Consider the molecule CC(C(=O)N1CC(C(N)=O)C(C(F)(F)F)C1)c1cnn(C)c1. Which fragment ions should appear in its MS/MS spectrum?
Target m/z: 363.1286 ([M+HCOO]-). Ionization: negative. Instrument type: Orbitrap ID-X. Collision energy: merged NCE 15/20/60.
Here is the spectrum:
363.1284(0.02) 317.1225(0.26)[C13H16F3N4O2-] 297.1165(0.50)[C13H15F2N4O2-] 277.1101(0.70)[C13H14FN4O2-] 257.1040(0.48)[C13H13N4O2-] 155.0621(0.03) 152.0824(0.21)[C7H10N3O-] 141.0465(0.08)[C6H6FN2O-] 122.0243(0.05)[C6H4NO2-] 121.0402(0.12)[C6H5N2O-] 112.0200(0.04)[C5H3FNO-] 92.0137(0.21)[C5H2NO-] 65.0028(0.04)[C4HO-] 44.9977(1.00) 41.9981(0.27)[CNO-]
